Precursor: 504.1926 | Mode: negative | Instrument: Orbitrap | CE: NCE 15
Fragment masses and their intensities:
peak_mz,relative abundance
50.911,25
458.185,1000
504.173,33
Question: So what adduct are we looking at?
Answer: [M+HCOO]-
Question: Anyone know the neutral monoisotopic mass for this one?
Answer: 459.1940
Question: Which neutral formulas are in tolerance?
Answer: C22H29N5O4S (+0.8 ppm), C24H36Cl2FNS (+3.1 ppm), C20H31F5NO3P (-3.9 ppm), C16H31F2N5O6S (-4.2 ppm), C21H40Cl2FNS2 (-4.2 ppm); 90 CHNOPSFCl formulas within 5 ppm
Question: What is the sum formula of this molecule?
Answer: C22H29N5O4S
Question: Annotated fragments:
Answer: 458.185 C22H28N5O4S-
Question: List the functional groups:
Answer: sulfone, urea, benzene ring, morpholine, pyrimidine
Question: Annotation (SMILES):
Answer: c1cc(-c2nc(N3CCOCC3C)c3c(n2)C(C)(C)S(=O)(=O)C3)ccc1NC(=O)NCC
